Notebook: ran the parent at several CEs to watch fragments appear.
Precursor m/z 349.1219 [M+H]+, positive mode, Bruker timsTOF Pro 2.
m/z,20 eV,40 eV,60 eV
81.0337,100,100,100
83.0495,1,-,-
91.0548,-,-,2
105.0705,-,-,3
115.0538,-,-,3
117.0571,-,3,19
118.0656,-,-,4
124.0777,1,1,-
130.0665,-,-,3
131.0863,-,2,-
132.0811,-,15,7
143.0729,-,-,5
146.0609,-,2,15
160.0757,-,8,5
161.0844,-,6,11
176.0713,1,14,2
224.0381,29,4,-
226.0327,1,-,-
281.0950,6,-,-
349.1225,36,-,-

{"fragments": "224.0381 C10H10NO3S+, 161.0844 C10H11NO+, 146.0609 C9H8NO+, 132.0811 C9H10N+, 117.0571 C8H7N+, 81.0337 C5H5O+", "formula": "C17H20N2O4S", "smiles": "CCN(Cc1ccoc1)S(=O)(=O)c1ccc2c(c1)C(C)(C)C(=O)N2"}
